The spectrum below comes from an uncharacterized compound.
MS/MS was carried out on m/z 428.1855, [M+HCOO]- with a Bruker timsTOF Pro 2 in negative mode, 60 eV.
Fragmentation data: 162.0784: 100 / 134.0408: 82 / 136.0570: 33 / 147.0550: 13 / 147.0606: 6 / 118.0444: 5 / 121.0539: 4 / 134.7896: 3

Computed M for [M+HCOO]-: 428.1855 - 44.9982 = 383.1873
Of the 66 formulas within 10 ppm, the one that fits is C19H22FN7O (+0.8 ppm, RDBE 12).
MS2 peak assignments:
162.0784 C7H8N5-, loss of C13H15FN2O3
147.0606 C10H8F-, loss of C10H15N7O3
147.0550 C8H7N2O-, loss of C12H16FN5O2
136.0570 C8H7FN-, loss of C12H16N6O3
134.0408 C8H5FN-, loss of C12H18N6O3
Bond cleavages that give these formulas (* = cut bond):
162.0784 *N(*)c1nc(C)nc2c1cnn2C
Conclusion: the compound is Cc1nc(N2CCN(C(C(N)=O)c3ccc(F)cc3)CC2)c2cnn(C)c2n1, formula C19H22FN7O.
